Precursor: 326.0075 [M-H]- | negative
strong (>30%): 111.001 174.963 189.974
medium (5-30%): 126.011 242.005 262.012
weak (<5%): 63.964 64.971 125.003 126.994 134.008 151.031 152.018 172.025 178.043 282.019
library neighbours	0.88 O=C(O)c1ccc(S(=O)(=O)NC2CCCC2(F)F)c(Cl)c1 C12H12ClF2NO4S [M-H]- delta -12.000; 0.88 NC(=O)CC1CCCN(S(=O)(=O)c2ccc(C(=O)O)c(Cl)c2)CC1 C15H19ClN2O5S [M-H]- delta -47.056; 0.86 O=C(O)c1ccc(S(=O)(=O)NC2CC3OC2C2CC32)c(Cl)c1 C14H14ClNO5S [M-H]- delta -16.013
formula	C11H12ClF2NO4S
fragments	242.005 C10H9ClNO2S-; 189.974 C6H5ClNO2S-; 174.963 C6H4ClO2S-; 126.994 C6H4ClO-; 111.001 C6H4Cl-
smiles	CCC(F)(F)CNS(=O)(=O)c1ccc(C(=O)O)cc1Cl
name	3-chloro-4-[(2,2-difluorobutyl)sulfamoyl]benzoic acid
instrument	Bruker timsTOF Pro 2
collision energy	40 eV
ccs	167.9
